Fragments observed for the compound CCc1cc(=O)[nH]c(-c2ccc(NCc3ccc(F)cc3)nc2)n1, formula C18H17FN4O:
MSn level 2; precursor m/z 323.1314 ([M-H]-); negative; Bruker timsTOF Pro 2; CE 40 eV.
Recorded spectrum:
**high (> 30 %)** 213.078 [C11H9N4O-]
**mid (5–30 %)** 186.068 [C10H8N3O-]
**low (≤ 5 %)** 116.025 91.031 [C5H3N2-]
